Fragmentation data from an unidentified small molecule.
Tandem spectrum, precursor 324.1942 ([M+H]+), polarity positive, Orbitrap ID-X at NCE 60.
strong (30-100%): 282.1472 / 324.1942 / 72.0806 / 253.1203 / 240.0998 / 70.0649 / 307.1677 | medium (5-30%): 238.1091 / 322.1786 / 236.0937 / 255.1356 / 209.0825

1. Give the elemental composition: C17H21N7
2. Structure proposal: c1c(N2CCCC2)nc(N)c2c(N)nc(N3CCCC3)c(C#N)c12
